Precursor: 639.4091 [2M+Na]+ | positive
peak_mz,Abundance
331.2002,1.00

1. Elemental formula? C17H28N2O3
2. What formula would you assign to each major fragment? 331.2002 C17H28N2NaO3+
3. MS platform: Bruker timsTOF Pro 2
4. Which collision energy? 60 eV
5. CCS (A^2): 255.7
